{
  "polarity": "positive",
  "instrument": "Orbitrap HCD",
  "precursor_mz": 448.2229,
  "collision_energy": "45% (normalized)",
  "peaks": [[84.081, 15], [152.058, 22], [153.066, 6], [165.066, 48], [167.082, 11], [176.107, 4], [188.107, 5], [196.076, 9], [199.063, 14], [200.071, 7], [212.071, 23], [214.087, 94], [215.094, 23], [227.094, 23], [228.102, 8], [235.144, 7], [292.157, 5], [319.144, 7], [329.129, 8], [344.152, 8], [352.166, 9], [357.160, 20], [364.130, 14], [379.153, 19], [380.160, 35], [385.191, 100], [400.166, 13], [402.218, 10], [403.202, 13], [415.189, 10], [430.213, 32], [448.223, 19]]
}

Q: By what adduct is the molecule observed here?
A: [M+H]+
Q: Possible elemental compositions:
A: C26H29N3O4 (-0.4 ppm), C26H35ClFNS (-1.5 ppm), C21H29F4N3O3 (+2.5 ppm), C27H25N7 (-3.4 ppm); 69 CHNOPSFCl formulas within 5 ppm
Q: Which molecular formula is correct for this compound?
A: C26H29N3O4
Q: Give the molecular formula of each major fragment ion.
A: 430.213 C26H28N3O3+, 385.191 C25H25N2O2+, 380.160 C21H22N3O4+, 227.094 C14H13NO2+, 215.094 C13H13NO2+, 214.087 C13H12NO2+, 212.071 C13H10NO2+, 165.066 C8H9N2O2+
Q: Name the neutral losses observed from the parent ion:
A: H2O (water) to 430.213
Q: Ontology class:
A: Organoheterocyclic compounds > Benzopyrans > 1-benzopyrans
Q: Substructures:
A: lactam, alcohol, benzene ring, piperazine, pyrrolidine
Q: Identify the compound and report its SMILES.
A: C1CCC23CC4C(C)(C)C5=Nc6c(ccc7c6C=CC(C)(C)O7)C5(O)CC4(NC2=O)C(=O)N13
Q: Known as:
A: Taichunamide H
